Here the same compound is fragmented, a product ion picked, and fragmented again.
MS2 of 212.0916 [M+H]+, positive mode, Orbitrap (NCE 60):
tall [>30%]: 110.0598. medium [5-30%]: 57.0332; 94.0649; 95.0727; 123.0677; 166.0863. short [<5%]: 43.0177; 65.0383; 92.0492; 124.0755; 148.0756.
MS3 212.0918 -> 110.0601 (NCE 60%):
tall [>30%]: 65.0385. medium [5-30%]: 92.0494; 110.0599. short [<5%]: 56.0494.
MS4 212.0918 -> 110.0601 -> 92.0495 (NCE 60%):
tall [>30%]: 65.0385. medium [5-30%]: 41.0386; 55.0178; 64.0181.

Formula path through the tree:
C10H14NO4+ -(C4H6O3)-> C6H8NO+ -(H2O)-> C6H6N+
1. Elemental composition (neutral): C10H13NO4
2. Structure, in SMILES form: Cc1ccn(CC(C)(O)C(=O)O)c(=O)c1
